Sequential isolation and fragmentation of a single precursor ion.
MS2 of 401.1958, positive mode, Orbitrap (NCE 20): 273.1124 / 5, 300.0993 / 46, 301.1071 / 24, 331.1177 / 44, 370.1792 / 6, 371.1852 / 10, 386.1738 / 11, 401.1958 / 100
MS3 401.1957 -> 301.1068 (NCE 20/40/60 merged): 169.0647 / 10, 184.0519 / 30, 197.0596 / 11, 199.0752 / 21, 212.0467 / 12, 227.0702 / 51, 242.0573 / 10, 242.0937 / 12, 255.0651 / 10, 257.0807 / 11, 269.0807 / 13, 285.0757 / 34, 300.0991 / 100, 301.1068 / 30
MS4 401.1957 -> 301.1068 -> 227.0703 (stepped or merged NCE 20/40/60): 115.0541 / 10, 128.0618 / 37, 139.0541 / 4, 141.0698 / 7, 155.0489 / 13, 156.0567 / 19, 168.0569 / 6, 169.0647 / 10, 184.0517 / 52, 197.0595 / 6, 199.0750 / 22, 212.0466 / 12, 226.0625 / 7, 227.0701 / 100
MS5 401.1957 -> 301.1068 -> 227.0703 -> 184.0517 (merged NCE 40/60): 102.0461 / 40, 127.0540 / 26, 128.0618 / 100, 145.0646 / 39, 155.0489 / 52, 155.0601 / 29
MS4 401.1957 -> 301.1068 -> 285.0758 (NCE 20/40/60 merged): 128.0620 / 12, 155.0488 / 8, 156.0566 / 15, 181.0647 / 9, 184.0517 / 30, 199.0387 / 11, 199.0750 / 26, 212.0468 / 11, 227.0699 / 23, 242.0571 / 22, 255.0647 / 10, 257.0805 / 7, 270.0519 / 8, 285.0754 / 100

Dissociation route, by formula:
C23H29O6+ -(C6H12O)-> C17H17O5+ -(CH4)-> C16H13O5+
Ion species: [M+H]+. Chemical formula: C23H28O6. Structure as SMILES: O(C)c1c(OC)cc2c(c1OC)-c1c(cc3c(c1OC)OCO3)CC(C)C(C)C2.
